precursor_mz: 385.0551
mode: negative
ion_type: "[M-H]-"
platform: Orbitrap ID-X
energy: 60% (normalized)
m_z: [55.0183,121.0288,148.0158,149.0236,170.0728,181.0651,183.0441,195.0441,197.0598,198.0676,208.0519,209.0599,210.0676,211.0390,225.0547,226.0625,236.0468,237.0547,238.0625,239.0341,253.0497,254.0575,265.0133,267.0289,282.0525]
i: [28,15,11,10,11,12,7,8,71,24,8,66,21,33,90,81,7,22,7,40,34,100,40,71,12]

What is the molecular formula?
C19H14O9
Origin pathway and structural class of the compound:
Polyketides; Aromatic polyketides; Depsidones
Structure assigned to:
Stictic acid
Inferred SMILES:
COc1cc(C)c2c(c1C=O)Oc1c(c(C)c(O)c3c1C(O)OC3=O)OC2=O
